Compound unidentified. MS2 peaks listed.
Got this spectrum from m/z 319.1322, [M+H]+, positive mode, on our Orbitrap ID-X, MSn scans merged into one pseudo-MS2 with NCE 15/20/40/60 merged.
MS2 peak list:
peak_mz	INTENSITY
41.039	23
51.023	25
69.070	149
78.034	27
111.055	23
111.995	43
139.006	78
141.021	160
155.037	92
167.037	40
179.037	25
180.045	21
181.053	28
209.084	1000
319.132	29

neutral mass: 318.1247
precursor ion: C16H20ClN4O+
fragments: 209.084 C11H14ClN2+, 141.021 C6H6ClN2+, 69.070 C5H9+
formula: C16H19ClN4O
rdbe: 9
groups: pyridine; piperidine; aryl chloride
smiles: Cc1ccc(OCC2CCN(c3ccncc3Cl)CC2)nn1
